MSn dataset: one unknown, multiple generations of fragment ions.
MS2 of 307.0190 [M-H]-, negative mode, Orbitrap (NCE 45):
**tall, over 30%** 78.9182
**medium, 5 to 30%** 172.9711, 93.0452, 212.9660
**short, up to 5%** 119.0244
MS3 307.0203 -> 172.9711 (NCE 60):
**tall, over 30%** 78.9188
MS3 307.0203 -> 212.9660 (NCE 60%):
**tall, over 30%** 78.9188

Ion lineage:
C12H12BrN4O- -(C7H6N2O)-> C5H6BrN2-
C12H12BrN4O- -(C5H6N2)-> C7H6BrN2O-
{"formula": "C12H13BrN4O", "smiles": "Cc1nn(CC(=O)Nc2cccnc2)c(C)c1Br"}
